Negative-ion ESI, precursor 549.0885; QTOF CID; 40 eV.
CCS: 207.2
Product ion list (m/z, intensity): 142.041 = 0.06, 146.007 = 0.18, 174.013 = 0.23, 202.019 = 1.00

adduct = [2M-H]-
neutral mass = 275.0477
precursor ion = C22H17N10O4S2-
fragments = 202.019 C8H4N5S-
formula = C11H9N5O2S
rdbe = 10
groups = carboxylic acid; thioether; benzene ring; pyrimidine
smiles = c1ccc2c(c1)nc(SCCC(=O)O)n1nnnc21
